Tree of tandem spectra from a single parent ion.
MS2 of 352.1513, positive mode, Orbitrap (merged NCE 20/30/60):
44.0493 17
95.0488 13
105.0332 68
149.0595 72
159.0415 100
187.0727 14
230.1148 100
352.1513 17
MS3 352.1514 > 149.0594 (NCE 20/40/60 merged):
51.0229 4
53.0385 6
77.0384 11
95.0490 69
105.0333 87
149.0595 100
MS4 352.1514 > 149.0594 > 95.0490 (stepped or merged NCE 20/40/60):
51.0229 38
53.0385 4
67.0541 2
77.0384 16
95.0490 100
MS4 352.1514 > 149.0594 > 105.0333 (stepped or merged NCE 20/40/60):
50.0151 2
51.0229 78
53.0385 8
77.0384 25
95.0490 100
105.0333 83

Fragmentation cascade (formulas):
C19H21F3NO2+ -(C10H12F3N)-> C9H9O2+ -(C3H2O)-> C6H7O+
C19H21F3NO2+ -(C10H12F3N)-> C9H9O2+ -(C2H4O)-> C7H5O+
Adduct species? [M+H]+. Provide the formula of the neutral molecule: C19H20F3NO2. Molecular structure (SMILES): CC(Cc1cccc(C(F)(F)F)c1)NCCOC(=O)c1ccccc1. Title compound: benfluorex.
